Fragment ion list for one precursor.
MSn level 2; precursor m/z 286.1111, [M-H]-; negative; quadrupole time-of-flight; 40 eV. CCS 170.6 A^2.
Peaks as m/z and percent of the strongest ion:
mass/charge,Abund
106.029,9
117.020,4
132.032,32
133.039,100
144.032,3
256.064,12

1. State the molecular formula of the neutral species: C14H14FN5O
2. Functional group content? methoxy; benzene ring; imidazole; pyrimidine; aryl fluoride
3. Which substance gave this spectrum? N-[1-(3-fluoro-4-methoxyphenyl)ethyl]-7H-purin-6-amine
4. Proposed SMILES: COc1ccc(C(C)Nc2ncnc3nc[nH]c23)cc1F
